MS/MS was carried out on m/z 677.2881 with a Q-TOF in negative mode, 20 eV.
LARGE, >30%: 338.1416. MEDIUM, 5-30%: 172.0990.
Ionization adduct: [2M-H]-
Empirical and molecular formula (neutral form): C17H22FNO5
Annotate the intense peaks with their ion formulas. 172.0990 C8H14NO3-
Inferred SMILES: C(=O)(Cc1ccc(OC)c(F)c1)N(CCC(=O)O)CC1CCCO1
